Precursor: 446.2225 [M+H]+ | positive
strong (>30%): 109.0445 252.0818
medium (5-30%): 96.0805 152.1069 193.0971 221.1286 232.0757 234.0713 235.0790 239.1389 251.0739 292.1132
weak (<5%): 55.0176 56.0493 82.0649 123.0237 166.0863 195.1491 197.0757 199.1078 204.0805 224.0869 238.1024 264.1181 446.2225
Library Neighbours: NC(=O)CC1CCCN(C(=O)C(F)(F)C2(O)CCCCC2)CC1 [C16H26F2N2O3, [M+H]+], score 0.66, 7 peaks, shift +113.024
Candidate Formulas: C22H31N5O3S (+1.0 ppm), C27H28FN3O2 (-3.0 ppm), C12H29F6N9S (-4.2 ppm); 66 CHNOPSFCl formulas within 5 ppm
Formula: C27H28FN3O2
Fragments: 292.1132 C19H15FNO+, 252.0818 C16H11FNO+, 251.0739 C16H10FNO+, 235.0790 C16H10FN+, 234.0713 C16H9FN+, 232.0757 C16H10NO+, 221.1286 C12H17N2O2+, 109.0445 C7H6F+
Diagnostic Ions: 109.0445 = fluorobenzyl
Smiles: N1(C(=O)c2cc3ccccc3n2Cc2ccccc2F)CCC2C(CCC(=O)N2C2CC2)C1
Instrument: Orbitrap ID-X
Collision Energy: stepped or merged NCE 20/30/60
